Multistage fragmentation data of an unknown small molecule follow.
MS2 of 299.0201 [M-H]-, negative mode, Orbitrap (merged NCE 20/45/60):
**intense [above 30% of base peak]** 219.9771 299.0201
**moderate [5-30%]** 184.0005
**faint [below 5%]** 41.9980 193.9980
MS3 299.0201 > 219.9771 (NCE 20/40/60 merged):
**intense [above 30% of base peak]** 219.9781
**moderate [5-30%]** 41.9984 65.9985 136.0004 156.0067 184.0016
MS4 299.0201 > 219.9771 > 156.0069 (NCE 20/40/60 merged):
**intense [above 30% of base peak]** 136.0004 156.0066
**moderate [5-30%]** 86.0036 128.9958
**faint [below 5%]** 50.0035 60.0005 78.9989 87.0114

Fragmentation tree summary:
C13H7ClF3N2O- -(C5H5N)-> C8H2ClF3NO- -(CHClO)-> C7HF3N-
1. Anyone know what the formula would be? C13H8ClF3N2O
2. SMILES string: O=C(Nc1cc(Cl)ccc1C(F)(F)F)c1ccncc1
3. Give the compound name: N-[5-chloro-2-(trifluoromethyl)phenyl]isonicotinamide
